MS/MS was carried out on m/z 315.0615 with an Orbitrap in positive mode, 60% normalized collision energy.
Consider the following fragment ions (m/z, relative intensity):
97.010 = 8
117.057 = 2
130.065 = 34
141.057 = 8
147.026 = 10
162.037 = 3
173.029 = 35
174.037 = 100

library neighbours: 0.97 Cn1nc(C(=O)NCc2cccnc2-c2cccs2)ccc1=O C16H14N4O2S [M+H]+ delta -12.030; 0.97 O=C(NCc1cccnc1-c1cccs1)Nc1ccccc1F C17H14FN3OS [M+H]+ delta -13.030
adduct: [M+H]+
neutral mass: 314.0548
formula: C16H14N2OS2
fragments: 174.037 C10H8NS+; 173.029 C10H7NS+; 97.010 C5H5S+
smiles: O=C(Cc1cccs1)NCc1cccnc1-c1ccsc1
